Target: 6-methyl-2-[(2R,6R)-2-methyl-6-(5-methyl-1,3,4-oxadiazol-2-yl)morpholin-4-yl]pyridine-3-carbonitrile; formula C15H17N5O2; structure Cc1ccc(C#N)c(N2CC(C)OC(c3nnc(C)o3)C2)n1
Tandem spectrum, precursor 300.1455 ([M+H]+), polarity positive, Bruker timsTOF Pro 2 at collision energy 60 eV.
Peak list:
90.0346:43[C6H4N+] 92.0500:33[C6H6N+] 117.0457:90[C7H5N2+] 119.0610:54[C7H7N2+] 131.0614:24[C8H7N2+] 132.0682:29[C8H8N2+] 134.0725:26[C7H8N3+] 142.0530:12[C9H6N2+] 145.0778:20[C9H9N2+] 146.0734:100[C8H8N3+] 147.0927:15[C9H11N2+] 157.0645:12 158.0720:91[C9H8N3+] 159.0932:12[C10H11N2+] 172.0872:30[C10H10N3+] 173.0948:18
